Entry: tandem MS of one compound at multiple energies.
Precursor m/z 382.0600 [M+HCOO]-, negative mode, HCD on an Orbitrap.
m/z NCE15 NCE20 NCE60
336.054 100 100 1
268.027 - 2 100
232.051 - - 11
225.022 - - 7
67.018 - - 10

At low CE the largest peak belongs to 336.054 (C18H11ClN3O2-); by high CE, 268.027 (C14H7ClN3O-) is largest.
FRAGMENTS: 336.054 C18H11ClN3O2-, 268.027 C14H7ClN3O-, 232.051 C14H6N3O-, 67.018 C4H3O-
FORMULA: C18H12ClN3O2
SMILES: O=C(Nc1ccc(Cl)c(-c2nc3ccccc3[nH]2)c1)c1ccco1
